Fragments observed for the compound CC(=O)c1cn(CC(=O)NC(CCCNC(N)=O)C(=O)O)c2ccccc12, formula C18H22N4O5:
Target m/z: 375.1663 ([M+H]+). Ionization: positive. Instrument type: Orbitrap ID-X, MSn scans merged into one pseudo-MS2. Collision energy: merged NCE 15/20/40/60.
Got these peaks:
High [> 30 %]	130.0650, 316.1294
Mid [5–30 %]	70.0650, 77.0385, 95.0491, 103.0542, 127.0866, 172.0757, 200.0707, 272.1394, 315.1453, 333.1560, 358.1396
Low [≤ 5 %]	113.0709, 270.1237, 375.1664
